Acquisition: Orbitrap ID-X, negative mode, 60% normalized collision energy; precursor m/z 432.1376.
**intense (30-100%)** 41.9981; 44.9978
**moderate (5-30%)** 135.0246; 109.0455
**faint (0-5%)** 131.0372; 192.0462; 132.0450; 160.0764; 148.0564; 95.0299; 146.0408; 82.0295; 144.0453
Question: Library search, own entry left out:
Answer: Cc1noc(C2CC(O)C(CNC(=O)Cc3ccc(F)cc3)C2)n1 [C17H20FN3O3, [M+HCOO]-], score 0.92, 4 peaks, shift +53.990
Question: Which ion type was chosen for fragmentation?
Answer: [M+HCOO]-
Question: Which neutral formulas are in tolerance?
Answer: C20H19F2N3O3 (-0.1 ppm), C16H31Cl2NO3S (-2.0 ppm), C15H17N9O4 (-2.5 ppm), C15H22F5N3OS (-2.5 ppm), C13H26ClN3O8 (-3.7 ppm); 56 CHNOPSFCl formulas within 5 ppm
Question: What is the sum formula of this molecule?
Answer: C20H19F2N3O3
Question: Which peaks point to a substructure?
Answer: 41.9981 = cyanate
Question: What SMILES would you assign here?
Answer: O=C(Cc1cccc(F)c1)NCC(=O)N1CCNC(=O)C1c1ccccc1F
